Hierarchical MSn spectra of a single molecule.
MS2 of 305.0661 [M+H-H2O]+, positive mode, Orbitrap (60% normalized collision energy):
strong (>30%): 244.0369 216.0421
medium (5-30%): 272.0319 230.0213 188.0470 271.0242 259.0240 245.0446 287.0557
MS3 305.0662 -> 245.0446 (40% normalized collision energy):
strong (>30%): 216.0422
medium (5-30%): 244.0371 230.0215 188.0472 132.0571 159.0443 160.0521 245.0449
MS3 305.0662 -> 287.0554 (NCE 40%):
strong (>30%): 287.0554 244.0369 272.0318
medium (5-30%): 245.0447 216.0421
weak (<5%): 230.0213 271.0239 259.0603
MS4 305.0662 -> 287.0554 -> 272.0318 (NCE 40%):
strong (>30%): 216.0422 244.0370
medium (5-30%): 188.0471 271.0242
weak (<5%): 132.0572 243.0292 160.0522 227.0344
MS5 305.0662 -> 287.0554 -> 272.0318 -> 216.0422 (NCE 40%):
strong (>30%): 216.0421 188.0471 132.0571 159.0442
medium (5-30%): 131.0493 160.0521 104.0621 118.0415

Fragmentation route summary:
C15H13O7+ -(C2H4O2)-> C13H9O5+
C15H13O7+ -(H2O)-> C15H11O6+ -(CH3)-> C14H8O6+ -(C2O2)-> C12H8O4+
formula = C15H14O8
smiles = COC(=O)c1c(O)c(O)cc2oc3c(c(=O)c12)COC(C)(O)C3
